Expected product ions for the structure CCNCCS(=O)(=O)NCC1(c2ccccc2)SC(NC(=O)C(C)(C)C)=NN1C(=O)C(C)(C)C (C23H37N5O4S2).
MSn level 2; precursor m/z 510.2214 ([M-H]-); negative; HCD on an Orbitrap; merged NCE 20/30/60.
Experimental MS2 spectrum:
strong (>30%): 125.072 224.140
medium (5-30%): 136.043 510.220
weak (<5%): 63.962 235.111 285.073
